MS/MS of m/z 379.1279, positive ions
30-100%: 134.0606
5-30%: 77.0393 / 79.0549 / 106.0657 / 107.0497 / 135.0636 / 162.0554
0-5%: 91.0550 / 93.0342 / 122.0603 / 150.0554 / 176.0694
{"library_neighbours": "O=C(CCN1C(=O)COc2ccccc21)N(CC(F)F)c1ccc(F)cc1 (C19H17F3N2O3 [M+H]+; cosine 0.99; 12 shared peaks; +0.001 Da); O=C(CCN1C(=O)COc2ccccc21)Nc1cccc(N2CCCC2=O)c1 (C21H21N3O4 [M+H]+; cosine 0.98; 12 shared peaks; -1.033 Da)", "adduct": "[M+H]+", "neutral_mass": "378.1191", "formula": "C19H17F3N2O3", "precursor_ion": "C19H18F3N2O3+", "groups": "amide; lactam; benzene ring; trifluoromethyl", "smiles": "O=C(CCN1C(=O)COc2ccccc21)N(CC(F)(F)F)c1ccccc1", "name": "3-(3-oxo-3,4-dihydro-2H-1,4-benzoxazin-4-yl)-N-phenyl-N-(2,2,2-trifluoroethyl)propanamide", "instrument": "Bruker timsTOF Pro 2", "collision_energy": "60 eV", "ccs": "182.2"}
